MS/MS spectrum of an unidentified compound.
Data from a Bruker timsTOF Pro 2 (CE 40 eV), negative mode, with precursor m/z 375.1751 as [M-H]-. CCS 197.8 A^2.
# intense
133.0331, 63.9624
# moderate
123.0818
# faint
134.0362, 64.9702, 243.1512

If [M-H]- is correct, the neutral compound is 375.1751 + 1.0073 = 376.1824 Da.
Taking C20H28N2O3S from the 78 candidates at 10 ppm (+0.8 ppm error, RDBE 8).
So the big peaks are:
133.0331 C5H9O2S-, loss of C15H18N2O
63.9624 O2S-, loss of C20H27N2O
Substructures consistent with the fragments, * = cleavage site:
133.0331 *S(=O)(=O)C1CCCC1
Assigned: 3-(cyclopentanesulfonyl)-N-[1-(2-methylpropyl)-1H-indol-5-yl]propanamide / C20H28N2O3S / CC(C)Cn1ccc2cc(NC(=O)CCS(=O)(=O)C3CCCC3)ccc21
